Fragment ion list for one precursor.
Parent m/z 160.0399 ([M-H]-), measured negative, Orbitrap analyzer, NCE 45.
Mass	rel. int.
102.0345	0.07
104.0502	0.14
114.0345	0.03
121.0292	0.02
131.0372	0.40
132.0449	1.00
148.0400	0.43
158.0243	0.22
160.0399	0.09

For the [M-H]- case the neutral comes to 160.0399 + 1.0073 = 161.0472 Da.
Neutral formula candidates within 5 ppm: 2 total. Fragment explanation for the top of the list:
C4H8ClN5 +2.2 ppm, 0%
C9H7NO2 -3.1 ppm, 100%
Fragment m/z 132.0449 (C8H6NO-) is derivable from C9H7NO2 only; C4H8ClN5 lacks the atoms for it.
C9H7NO2 accounts for the largest share of fragment intensity and is selected (-3.1 ppm, RDBE 7).
Fragment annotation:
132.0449 C8H6NO-, loss of carbon monoxide (CO)
131.0372 C8H5NO-, loss of CHO
104.0502 C7H6N-, loss of C2O2
102.0345 C7H4N-, loss of C2H2O2
Fragment-to-structure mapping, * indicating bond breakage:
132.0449 *c1c[nH]c2cccc(O)c12
131.0372 *c1c[nH]c2cccc(O)c12
This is 4-hydroxy-1H-indole-3-carbaldehyde (C9H7NO2): O=Cc1c[nH]c2cccc(O)c12
Assign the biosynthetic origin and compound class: Alkaloids > Tryptophan alkaloids > Simple indole alkaloids
